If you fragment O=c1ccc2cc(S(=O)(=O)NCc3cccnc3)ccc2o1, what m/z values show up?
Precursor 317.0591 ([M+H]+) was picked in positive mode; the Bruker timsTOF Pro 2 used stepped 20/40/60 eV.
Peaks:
{"peaks": [[79.0420, 40.6], [80.0496, 13.5], [92.0500, 6.6], [93.0572, 3.7], [107.0608, 48.3], [317.0598, 100.0]]}
Ion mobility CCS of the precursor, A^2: 179.0
